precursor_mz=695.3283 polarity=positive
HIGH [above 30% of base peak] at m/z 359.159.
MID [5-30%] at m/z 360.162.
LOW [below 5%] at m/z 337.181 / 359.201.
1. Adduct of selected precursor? [2M+Na]+
2. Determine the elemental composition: C18H20N6O
3. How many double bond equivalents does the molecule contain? 12
4. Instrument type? Bruker timsTOF Pro 2
5. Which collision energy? 20 eV
6. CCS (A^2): 270.7
